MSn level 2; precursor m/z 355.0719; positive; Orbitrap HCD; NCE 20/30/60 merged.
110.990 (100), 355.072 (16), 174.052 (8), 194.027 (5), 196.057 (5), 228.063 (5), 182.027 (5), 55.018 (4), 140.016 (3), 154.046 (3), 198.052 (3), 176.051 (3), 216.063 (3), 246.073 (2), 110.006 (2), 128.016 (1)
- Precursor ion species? [M+H]+
- Theoretical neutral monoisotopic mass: 354.0650
- Elemental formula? C16H13F3N2O2S
- Which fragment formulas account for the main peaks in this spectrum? 194.027 C9H8NO2S+, 174.052 C8H7F3N+, 110.990 C5H3OS+
- Identify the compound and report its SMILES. N(C(=O)C1CN(C(=O)c2cccs2)C1)c1ccccc1C(F)(F)F
